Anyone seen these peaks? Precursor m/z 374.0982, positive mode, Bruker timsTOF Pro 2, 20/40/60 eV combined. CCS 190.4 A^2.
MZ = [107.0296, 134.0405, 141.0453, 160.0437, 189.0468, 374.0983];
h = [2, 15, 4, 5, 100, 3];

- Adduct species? [M+H]+
- What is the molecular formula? C18H16FN3O3S
- Notes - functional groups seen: amide; benzene ring; pyrazole; aryl fluoride
- SMILES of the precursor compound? CN(C(=O)c1ccn(-c2ccccc2F)n1)c1ccc(S(C)(=O)=O)cc1
